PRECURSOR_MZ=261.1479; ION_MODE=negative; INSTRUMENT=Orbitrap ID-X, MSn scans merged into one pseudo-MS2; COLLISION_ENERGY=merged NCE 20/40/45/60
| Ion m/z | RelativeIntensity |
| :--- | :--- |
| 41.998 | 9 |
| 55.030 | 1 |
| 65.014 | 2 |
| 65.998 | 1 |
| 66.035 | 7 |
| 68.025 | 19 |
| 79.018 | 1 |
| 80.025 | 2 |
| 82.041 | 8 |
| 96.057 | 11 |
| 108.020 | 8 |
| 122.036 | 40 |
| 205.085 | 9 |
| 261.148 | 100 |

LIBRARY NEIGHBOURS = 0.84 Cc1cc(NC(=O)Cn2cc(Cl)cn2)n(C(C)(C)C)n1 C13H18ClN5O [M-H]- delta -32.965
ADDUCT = [M-H]-
FORMULA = C12H18N6O
PRECURSOR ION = C12H17N6O-
FRAGMENTS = 205.085 C8H9N6O-, 122.036 C5H4N3O-, 108.020 C4H2N3O-, 96.057 C4H6N3-, 82.041 C3H4N3-, 68.025 C2H2N3-, 66.035 C4H4N-, 41.998 CNO-
DIAGNOSTIC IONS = 41.998 = cyanate
SMILES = Cc1cc(NC(=O)Cn2cncn2)n(C(C)(C)C)n1
